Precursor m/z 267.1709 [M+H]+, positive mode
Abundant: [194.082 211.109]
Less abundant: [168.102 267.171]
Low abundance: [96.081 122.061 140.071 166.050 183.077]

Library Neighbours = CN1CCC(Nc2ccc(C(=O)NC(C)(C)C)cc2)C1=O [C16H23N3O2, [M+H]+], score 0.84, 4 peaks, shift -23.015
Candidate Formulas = C14H22N2O3 (+2.2 ppm), C12H24F2N2S (+3.0 ppm), C14H22F4 (-8.0 ppm); 12 CHNOPSFCl formulas within 10 ppm
Formula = C14H22N2O3
Rdbe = 5
Smiles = CCOC(=O)c1c(C)[nH]c(C(=O)NC(C)(C)C)c1C
Instrument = Bruker timsTOF Pro 2
Collision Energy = 20 eV
Ccs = 165.5
